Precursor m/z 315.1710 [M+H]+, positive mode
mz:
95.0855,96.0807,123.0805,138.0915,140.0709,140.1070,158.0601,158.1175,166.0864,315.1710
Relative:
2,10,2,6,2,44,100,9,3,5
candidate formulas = C10H24ClFN6O2 (+1.3 ppm), C18H22N2O3 (+2.2 ppm), C16H27O4P (-3.1 ppm), C8H20F2N8O3 (+3.4 ppm), C13H23ClN6O (+4.9 ppm); 18 CHNOPSFCl formulas within 5 ppm
formula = C18H22N2O3
precursor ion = C18H23N2O3+
groups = carboxylic acid; amide; benzene ring; indole; piperidine
smiles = Cc1[nH]c2ccccc2c1C(=O)N1CCCC(CCC(=O)O)C1
instrument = Orbitrap ID-X
collision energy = 30% (normalized)
